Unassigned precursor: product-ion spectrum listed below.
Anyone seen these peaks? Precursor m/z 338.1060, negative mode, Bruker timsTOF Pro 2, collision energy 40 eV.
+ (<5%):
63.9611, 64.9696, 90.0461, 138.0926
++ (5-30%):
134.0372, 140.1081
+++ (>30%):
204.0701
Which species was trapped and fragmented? [M-H]-. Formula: C16H21NO5S. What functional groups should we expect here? carboxylic acid; sulfonamide; benzene ring; morpholine. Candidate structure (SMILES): O=C(O)c1cccc(CS(=O)(=O)N2CCOC3CCCCC32)c1.
